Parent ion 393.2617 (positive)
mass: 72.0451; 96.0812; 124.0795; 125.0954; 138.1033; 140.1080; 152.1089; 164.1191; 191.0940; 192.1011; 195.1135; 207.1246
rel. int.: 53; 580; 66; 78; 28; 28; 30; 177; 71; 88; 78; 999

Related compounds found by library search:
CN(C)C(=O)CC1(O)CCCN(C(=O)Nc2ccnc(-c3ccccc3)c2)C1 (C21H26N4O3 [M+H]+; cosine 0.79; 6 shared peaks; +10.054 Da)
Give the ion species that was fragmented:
[M+H]+
Candidate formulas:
C19H32N6O3 (+2.1 ppm), C16H36N6O3S (-6.5 ppm), C21H41ClO2S (+7.3 ppm), C27H33FO (+7.3 ppm), C16H33F5N4O (-7.7 ppm); 33 CHNOPSFCl formulas within 10 ppm
Formula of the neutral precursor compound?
C19H32N6O3
Major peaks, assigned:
207.1246 C10H15N4O+, 195.1135 C10H15N2O2+, 192.1011 C11H14NO2+, 191.0940 C9H11N4O+, 164.1191 C9H14N3+, 125.0954 C8H13O+, 96.0812 C6H10N+, 72.0451 C3H6NO+
How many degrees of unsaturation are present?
7
Key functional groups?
amide, alcohol, urea, piperidine
Proposed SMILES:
CC(C)c1nnc2n1CC(NC(=O)N1CCCC(O)(CC(=O)N(C)C)C1)CC2
Instrument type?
Bruker timsTOF Pro 2
Which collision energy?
60 eV
Collision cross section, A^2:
192.1
